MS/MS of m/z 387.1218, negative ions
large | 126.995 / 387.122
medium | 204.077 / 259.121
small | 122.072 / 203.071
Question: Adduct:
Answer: [M-H]-
Question: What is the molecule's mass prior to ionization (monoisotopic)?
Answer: 388.1302
Question: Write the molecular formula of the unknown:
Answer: C19H21ClN4O3
Question: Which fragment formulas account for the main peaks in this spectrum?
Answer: 204.077 C10H10N3O2-, 126.995 C6H4ClO-, 122.072 C6H8N3-
Question: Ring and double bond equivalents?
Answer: 11
Question: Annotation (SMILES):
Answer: C1C(=O)N(CCOc2ccccc2Cl)CC1C(=O)Nc1cnc(CC)nc1
Question: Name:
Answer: 1-[2-(2-chlorophenoxy)ethyl]-N-(2-ethylpyrimidin-5-yl)-5-oxopyrrolidine-3-carboxamide
Question: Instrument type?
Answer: Bruker timsTOF Pro 2
Question: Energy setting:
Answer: stepped 20/40/60 eV
Question: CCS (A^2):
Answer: 218.7
